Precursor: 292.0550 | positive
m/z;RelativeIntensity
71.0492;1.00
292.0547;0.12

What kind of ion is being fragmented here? [M+H]+. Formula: C12H12ClF2NO3. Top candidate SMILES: O=C(Nc1ccc(OC(F)F)c(Cl)c1)C1CCCO1. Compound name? N-[3-chloro-4-(difluoromethoxy)phenyl]oxolane-2-carboxamide. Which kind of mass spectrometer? Bruker timsTOF Pro 2. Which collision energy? 20 eV. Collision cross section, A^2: 163.1.
